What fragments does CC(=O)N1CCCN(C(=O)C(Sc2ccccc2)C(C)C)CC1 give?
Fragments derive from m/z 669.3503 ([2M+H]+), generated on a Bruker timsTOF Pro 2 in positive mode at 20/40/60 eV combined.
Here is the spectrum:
#Ion m/z,rel. int.,annotation
143.1181,245,C7H15N2O+
165.0736,35,C10H13S+
335.1777,1000,C18H27N2O2S+
CCS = 252.0
